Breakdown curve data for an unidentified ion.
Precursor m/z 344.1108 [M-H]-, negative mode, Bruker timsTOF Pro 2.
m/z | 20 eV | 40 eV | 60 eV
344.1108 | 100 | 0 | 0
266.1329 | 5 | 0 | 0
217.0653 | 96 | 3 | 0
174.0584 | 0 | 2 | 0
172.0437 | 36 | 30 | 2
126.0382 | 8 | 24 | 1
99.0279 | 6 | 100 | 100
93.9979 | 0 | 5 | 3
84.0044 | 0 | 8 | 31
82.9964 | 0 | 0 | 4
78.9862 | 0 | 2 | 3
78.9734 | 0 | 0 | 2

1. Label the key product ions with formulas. 217.0653 C8H13N2O3S-; 172.0437 C7H10NO2S-; 126.0382 C6H8NS-
2. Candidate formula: C14H23N3O3S2
3. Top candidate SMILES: CC(C)c1ncsc1C(=O)NC1CCCC1CNS(C)(=O)=O
